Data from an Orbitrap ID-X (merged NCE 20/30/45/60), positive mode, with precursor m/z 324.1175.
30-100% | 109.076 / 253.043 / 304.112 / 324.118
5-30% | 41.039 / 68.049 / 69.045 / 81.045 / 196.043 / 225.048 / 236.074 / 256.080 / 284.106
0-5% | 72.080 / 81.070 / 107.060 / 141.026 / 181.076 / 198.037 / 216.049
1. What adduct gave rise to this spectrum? [M+H]+
2. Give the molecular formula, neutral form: C13H12F3N7
3. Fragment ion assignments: 304.112 C13H12F2N7+; 236.074 C10H8F2N5+; 196.043 C7H4F2N5+; 109.076 C6H9N2+; 81.045 C4H5N2+
4. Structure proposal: FC(F)(F)c1nnc2ccc(N3CC(Cn4ccnc4)C3)nn12
